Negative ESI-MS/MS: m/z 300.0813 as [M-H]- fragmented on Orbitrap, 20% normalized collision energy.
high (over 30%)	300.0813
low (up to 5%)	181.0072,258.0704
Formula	C15H15N3O2S
Smiles	C1CN(C(=O)Cc2csc(NC(C)=O)n2)c2ccccc21
